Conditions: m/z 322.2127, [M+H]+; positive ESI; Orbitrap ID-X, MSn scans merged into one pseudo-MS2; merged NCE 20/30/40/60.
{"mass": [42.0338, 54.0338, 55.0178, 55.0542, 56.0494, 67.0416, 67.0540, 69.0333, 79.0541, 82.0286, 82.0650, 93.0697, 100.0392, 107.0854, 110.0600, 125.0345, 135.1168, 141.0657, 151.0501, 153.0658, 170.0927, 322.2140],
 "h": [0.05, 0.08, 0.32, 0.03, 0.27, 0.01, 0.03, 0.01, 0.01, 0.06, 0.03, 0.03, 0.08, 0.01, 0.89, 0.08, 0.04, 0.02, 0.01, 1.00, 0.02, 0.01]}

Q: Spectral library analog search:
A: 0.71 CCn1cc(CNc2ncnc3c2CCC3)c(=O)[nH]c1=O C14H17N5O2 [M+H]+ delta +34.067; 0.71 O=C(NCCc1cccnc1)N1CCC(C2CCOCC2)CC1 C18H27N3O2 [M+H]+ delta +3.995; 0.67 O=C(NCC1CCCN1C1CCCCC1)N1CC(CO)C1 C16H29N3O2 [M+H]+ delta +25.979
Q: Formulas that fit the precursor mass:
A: C17H27N3O3 (+0.6 ppm), C10H27N9OS (-1.6 ppm), C14H28FN3O4 (-3.0 ppm), C12H28ClN7O (+3.2 ppm), C15H32NO4P (-4.6 ppm); 7 CHNOPSFCl formulas within 5 ppm
Q: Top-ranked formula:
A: C17H27N3O3
Q: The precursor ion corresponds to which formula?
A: C17H28N3O3+
Q: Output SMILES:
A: CCn1cc(CNC(=O)CCCC2CCCCC2)c(=O)[nH]c1=O
Q: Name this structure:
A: 4-cyclohexyl-N-[(1-ethyl-2,4-dioxo-1,2,3,4-tetrahydropyrimidin-5-yl)methyl]butanamide
